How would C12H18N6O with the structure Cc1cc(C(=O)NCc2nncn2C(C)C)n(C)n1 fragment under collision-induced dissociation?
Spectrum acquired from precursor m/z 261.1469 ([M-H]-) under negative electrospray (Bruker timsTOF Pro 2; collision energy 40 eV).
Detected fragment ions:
m/z 219.0986: 40%, 138.0664: 80%, 123.0310: 25%, 98.0358: 25%, 95.0620: 20%, 95.0357: 38%, 84.0443: 2%, 83.0613: 100%, 82.0414: 3%
